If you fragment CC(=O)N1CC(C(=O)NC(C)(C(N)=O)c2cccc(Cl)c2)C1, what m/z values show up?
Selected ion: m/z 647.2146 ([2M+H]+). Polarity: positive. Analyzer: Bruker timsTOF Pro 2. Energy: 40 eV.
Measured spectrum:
+++ [above 30% of base peak] | 279.0903 [C14H16ClN2O2+]
++ [5-30%] | 154.0424 [C8H9ClN+] / 237.0792 [C12H14ClN2O+]
CCS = 241.9
